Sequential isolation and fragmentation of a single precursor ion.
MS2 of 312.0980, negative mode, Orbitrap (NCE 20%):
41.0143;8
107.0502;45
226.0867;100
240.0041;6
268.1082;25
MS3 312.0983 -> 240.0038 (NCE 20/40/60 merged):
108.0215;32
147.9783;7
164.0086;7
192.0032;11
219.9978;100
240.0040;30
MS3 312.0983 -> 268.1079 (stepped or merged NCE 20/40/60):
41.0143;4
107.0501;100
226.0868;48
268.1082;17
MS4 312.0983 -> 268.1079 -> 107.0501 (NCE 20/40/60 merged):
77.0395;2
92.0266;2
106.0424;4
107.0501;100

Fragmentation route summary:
C16H14N3O4- -(CO2)-> C15H14N3O2- -(C8H7N3O)-> C7H7O-
1. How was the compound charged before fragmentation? [M-H]-
2. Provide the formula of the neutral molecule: C16H15N3O4
3. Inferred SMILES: NC(N)=Nc1ccc(C(=O)Oc2ccc(CC(=O)O)cc2)cc1
